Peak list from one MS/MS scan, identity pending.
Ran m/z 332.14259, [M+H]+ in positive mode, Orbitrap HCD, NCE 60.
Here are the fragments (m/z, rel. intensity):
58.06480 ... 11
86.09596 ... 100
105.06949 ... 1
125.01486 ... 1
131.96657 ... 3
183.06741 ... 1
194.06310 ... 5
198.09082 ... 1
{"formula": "C17H21N3O2S", "smiles": "CCN(CC)CC(=O)N1N=C(c2cccs2)CC1c1ccco1"}
